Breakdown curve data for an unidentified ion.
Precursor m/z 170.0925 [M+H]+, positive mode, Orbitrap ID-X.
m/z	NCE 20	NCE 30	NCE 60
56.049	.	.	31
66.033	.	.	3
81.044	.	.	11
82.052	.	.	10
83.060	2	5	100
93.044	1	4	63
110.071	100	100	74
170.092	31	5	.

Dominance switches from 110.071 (C5H8N3+) to 83.060 (C4H7N2+) across the collision energy range.
Dominant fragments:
110.071 C5H8N3+; 93.044 C5H5N2+; 83.060 C4H7N2+; 82.052 C4H6N2+; 81.044 C4H5N2+; 56.049 C3H6N+
What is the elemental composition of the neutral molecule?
C7H11N3O2
Give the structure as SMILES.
c1ncc(CC(N)C(=O)OC)[nH]1
State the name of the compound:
Histidine methyl ester
